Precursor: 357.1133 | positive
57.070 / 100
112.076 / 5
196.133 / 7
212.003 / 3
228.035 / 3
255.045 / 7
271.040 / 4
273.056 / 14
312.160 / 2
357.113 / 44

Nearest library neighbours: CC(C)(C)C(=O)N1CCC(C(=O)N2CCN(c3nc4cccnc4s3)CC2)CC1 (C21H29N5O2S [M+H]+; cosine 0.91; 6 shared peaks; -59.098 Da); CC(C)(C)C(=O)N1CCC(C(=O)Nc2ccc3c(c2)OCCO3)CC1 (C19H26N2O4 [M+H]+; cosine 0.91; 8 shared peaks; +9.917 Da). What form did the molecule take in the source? [M+H]+. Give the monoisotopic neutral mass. 356.1058. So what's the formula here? C17H22Cl2N2O2. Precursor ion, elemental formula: C17H23Cl2N2O2+. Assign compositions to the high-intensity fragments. 273.056 C12H15Cl2N2O+; 255.045 C12H13Cl2N2+; 196.133 C11H18NO2+; 112.076 C6H10NO+; 57.070 C4H9+. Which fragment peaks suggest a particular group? 57.070 = butyl cation. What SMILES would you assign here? CC(C)(C)C(=O)N1CCC(C(=O)Nc2ccc(Cl)c(Cl)c2)CC1. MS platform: Orbitrap ID-X. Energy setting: NCE 20.
